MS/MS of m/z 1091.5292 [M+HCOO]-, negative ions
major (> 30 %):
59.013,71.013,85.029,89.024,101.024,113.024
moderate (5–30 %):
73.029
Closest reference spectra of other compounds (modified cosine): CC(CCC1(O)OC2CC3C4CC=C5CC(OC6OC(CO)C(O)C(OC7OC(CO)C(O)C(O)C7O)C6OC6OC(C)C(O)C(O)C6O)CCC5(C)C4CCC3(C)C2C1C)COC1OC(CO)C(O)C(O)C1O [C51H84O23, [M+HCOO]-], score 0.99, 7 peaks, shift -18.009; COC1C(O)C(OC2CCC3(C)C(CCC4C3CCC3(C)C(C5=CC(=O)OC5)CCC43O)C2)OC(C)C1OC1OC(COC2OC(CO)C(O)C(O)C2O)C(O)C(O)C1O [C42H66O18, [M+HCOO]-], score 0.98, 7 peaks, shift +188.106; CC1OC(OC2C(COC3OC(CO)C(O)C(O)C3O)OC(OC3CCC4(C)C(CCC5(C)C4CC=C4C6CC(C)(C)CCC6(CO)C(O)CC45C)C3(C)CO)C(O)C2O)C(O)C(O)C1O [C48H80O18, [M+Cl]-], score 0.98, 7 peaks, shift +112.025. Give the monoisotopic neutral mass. 1046.5298. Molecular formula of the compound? C51H82O22. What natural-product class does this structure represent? Terpenoids; Steroids; Spirostane steroids. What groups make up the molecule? alcohol, glycoside, steroid-type tetracycle. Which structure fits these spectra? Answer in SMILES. CC1CCC2(OC1)OC1CC3C4CC=C5CC(OC6OC(CO)C(OC7OC(CO)C(O)C(OC8OC(CO)C(O)C(O)C8O)C7O)C(O)C6OC6OC(C)C(O)C(O)C6O)CCC5(C)C4CCC3(C)C1C2C. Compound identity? Zingiberen newsaponin. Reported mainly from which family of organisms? Zygophyllaceae. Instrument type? Orbitrap ID-X. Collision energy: stepped or merged NCE 15/20/60.
